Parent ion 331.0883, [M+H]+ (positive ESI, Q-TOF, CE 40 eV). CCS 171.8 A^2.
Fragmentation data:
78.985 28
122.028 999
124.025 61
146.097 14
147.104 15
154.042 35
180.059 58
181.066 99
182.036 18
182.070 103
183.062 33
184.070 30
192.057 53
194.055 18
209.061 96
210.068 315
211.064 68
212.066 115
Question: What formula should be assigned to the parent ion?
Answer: C14H20ClN2O3S+
Question: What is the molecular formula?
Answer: C14H19ClN2O3S
Question: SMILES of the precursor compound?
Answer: Cc1cc(Cl)cc2c1N(C(=O)CN(C)S(C)(=O)=O)CCC2
Question: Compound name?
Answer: N-[2-(6-chloro-8-methyl-1,2,3,4-tetrahydroquinolin-1-yl)-2-oxoethyl]-N-methylmethanesulfonamide
